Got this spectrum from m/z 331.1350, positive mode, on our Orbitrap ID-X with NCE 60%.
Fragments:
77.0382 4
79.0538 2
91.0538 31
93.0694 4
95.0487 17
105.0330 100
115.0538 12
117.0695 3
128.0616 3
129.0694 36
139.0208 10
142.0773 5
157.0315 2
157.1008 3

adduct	[M+H]+
formula	C19H22O3S
groups	ketone, benzene ring
smiles	c1cccc(C(=O)CCCCCS(=O)(=O)c2ccc(C)cc2)c1
name	6-[(4-methylphenyl)sulfonyl]-1-phenyl-1-hexanone
